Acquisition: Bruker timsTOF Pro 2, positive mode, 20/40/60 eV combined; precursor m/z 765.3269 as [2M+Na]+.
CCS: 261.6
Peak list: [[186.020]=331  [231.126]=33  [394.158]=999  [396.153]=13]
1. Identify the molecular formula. C17H26FN3O3S
2. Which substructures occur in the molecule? sulfone; aniline nitrogen; urea; benzene ring; piperidine; aryl fluoride
3. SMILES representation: CCS(=O)(=O)CCNC(=O)NC1CCCN(c2ccc(F)cc2C)C1
